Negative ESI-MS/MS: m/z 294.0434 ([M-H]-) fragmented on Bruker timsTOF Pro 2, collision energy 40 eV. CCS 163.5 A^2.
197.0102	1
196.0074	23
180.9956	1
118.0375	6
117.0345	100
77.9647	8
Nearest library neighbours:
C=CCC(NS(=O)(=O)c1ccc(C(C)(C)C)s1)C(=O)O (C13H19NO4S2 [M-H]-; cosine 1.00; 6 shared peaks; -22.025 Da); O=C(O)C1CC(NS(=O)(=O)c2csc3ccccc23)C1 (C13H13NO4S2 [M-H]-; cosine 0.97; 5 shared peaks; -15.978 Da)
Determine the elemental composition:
C13H13NO5S
Major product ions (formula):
196.0074 C8H6NO3S-; 117.0345 C8H5O-; 77.9647 NO2S-
Deduced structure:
O=C(O)C(NS(=O)(=O)c1cc2ccccc2o1)C1CC1
